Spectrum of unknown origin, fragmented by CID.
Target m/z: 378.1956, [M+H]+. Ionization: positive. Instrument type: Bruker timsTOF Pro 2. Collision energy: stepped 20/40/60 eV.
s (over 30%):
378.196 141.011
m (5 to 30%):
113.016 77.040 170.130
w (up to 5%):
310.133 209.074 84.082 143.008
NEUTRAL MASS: 377.1870
PRECURSOR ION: C20H29ClN3O2+
DIAGNOSTIC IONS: 77.040 = phenyl
FORMULA: C20H28ClN3O2
GROUPS: tertiary amine, urea, benzene ring, piperidine, aryl chloride
SMILES: O=C1NCCN1C1CCN(Cc2cc(Cl)ccc2OC2CCCC2)CC1
